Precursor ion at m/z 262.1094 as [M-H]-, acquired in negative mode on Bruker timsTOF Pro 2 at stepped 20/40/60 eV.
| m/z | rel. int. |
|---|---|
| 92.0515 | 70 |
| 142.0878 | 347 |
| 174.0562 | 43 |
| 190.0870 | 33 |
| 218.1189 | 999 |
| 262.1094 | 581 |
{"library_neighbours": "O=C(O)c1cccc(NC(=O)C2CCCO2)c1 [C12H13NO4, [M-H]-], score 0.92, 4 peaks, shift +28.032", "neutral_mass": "263.1158", "candidate_formulas": "C14H17NO4 (+3.5 ppm), C12H22FNS2 (-4.2 ppm), C12H19F2NOS (+4.3 ppm); 15 CHNOPSFCl formulas within 10 ppm", "formula": "C14H17NO4", "fragments": "218.1189 C13H16NO2-, 142.0878 C7H12NO2-, 92.0515 C6H6N-", "smiles": "COCC1(C(=O)Nc2cccc(C(=O)O)c2)CCC1"}
